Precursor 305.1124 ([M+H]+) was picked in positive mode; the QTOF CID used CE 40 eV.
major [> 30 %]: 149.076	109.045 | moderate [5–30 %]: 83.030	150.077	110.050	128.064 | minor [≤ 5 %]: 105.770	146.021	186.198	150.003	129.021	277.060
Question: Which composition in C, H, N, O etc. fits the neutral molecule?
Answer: C16H17FN2OS
Question: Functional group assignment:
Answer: amide; benzene ring; thiazole; aryl fluoride
Question: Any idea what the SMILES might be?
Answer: Cc1nc(CC(=O)NC(c2ccc(F)cc2)C2CC2)cs1
